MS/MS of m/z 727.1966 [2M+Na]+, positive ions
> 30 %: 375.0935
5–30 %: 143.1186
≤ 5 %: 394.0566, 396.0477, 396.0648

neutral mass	352.1035
formula	C17H15F3N2O3
smiles	c1cc(-c2cccc(C(F)(F)F)c2)oc1C(=O)N1CCNC(=O)CC1
instrument	Bruker timsTOF Pro 2
collision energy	60 eV
ccs	239.4
